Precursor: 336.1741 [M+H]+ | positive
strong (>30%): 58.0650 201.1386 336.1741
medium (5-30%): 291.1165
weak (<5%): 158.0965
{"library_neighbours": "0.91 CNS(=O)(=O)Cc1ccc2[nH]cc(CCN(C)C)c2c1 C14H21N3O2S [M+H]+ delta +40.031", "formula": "C17H25N3O2S", "neutral_losses": "C2H7N (dimethylamine or ethylamine) to 291.1165", "smiles": "C(c1ccc2[nH]cc(CCN(C)C)c2c1)S(=O)(=O)N1CCCC1", "name": "Almotriptan", "instrument": "Orbitrap ID-X", "collision_energy": "20% (normalized)"}
